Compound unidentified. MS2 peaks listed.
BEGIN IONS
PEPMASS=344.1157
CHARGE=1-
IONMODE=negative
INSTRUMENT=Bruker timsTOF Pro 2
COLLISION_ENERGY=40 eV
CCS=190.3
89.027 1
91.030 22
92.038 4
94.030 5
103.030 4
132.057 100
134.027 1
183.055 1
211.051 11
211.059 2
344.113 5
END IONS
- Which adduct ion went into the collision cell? [M-H]-
- Which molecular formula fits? C19H15N5O2
- Candidate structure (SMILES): Cc1nnc2ccc(C(=O)Nc3cccc(Oc4ccncc4)c3)cn12
